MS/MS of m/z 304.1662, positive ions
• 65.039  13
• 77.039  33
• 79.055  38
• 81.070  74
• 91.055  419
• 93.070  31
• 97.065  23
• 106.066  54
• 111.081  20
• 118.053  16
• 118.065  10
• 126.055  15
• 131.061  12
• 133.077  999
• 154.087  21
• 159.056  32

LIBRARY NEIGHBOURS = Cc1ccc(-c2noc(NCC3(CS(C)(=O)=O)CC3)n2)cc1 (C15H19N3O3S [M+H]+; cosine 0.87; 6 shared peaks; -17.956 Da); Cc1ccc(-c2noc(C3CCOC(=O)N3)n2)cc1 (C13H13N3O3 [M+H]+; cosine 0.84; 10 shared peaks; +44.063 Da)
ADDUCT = [M+H]+
NEUTRAL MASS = 303.1583
FORMULA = C16H21N3O3
SMILES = n1c(-c2ccc(C)cc2)noc1NCC1(CCO)CCOC1
INSTRUMENT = Bruker timsTOF Pro 2
COLLISION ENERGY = 40 eV
CCS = 171.0
